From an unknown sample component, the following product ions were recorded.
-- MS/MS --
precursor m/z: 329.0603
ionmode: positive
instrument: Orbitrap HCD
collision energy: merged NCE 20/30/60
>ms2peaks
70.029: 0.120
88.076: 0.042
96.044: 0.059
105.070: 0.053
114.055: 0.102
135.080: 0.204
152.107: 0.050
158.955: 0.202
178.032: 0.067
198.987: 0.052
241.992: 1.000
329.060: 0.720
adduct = [M+H]+
formula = C12H17BrN4O2
smiles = O=C(N1CCOCC1)N1CC(Cn2cc(Br)cn2)C1
